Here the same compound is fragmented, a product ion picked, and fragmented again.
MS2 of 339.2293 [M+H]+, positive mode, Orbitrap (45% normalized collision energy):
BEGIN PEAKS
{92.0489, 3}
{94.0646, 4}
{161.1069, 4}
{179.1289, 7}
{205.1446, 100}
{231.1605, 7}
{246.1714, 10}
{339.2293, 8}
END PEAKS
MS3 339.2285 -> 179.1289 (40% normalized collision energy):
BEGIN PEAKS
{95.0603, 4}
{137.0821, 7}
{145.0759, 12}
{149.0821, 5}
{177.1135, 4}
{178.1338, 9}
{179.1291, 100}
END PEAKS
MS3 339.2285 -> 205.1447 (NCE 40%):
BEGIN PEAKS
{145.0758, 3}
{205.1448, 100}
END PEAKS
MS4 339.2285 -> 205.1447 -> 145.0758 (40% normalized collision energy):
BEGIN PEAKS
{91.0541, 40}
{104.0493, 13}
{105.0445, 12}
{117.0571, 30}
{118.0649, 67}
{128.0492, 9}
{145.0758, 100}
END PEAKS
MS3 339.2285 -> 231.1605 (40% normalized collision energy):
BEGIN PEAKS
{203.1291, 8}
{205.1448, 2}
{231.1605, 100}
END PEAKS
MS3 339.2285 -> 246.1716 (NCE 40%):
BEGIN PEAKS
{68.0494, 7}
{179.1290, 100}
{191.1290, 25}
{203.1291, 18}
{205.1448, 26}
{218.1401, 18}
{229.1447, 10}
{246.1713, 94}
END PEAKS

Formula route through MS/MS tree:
C19H27N6+ -(C10H12N2)-> C9H15N4+
C19H27N6+ -(C8H10N2)-> C11H17N4+ -(C2H8N2)-> C9H9N2+
C19H27N6+ -(C6H8N2)-> C13H19N4+
C19H27N6+ -(C6H7N)-> C13H20N5+
- Formula: C19H26N6
- Give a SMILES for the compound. c1ccncc1CN1CCN(c2nc(C)cc(N3CCCC3)n2)CC1
